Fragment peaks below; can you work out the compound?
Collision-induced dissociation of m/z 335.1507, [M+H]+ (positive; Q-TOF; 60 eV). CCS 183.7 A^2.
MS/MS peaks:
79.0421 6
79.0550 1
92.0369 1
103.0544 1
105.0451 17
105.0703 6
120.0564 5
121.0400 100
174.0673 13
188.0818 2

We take [M+H]+, so the intact neutral weighs 335.1507 - 1.0073 = 334.1434 Da.
58 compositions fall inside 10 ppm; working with C19H18N4O2 (+1.3 ppm; RDBE 13).
Identify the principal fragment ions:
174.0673 C9H8N3O+, loss of C10H11NO
121.0400 C6H5N2O+, loss of C13H14N2O
120.0564 C6H6N3+, loss of C13H13NO2
105.0703 C8H9+, loss of C11H10N4O2
79.0421 C5H5N+, loss of C14H14N3O2
Likely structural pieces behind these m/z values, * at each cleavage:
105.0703 *Cc1ccc(C)cc1
79.0421 *c1ccncc1
Candidate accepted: Cc1ccc(CN2CC(c3nc(-c4ccncc4)no3)CC2=O)cc1, C19H18N4O2.
